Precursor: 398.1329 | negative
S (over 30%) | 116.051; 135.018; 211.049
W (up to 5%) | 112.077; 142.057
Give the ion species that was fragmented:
[M+HCOO]-
Candidate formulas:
C22H21ClFN (+0.1 ppm), C9H22F3N5O4S (+0.7 ppm), C17H18F3N3O2 (-1.2 ppm); 64 CHNOPSFCl formulas within 10 ppm
Neutral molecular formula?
C17H18F3N3O2
Elucidated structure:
c1cn(-c2ccc(C(=O)NC3CCC(O)CC3)cc2)nc1C(F)(F)F
Record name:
N-(4-hydroxycyclohexyl)-4-[3-(trifluoromethyl)-1H-pyrazol-1-yl]benzamide
MS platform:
Bruker timsTOF Pro 2
CE:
60 eV
CCS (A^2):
200.0
